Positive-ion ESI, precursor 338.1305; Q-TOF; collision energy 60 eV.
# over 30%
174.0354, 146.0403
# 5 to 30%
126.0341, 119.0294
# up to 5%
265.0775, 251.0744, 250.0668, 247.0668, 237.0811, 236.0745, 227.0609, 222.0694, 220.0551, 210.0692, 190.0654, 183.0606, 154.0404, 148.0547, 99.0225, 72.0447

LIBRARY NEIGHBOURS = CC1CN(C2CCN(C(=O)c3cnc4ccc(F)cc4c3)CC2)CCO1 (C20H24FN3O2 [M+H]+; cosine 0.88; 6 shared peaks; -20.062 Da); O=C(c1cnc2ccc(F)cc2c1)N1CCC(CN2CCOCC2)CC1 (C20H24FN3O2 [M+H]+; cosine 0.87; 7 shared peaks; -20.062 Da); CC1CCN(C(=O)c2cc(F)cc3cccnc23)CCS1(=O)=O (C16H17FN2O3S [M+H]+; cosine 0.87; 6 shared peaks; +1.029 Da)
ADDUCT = [M+H]+
NEUTRAL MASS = 337.1227
FORMULA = C19H16FN3O2
GROUPS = amide; benzene ring; pyridine; aryl fluoride
SMILES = CN(C)C(=O)c1cccc(NC(=O)c2cnc3ccc(F)cc3c2)c1
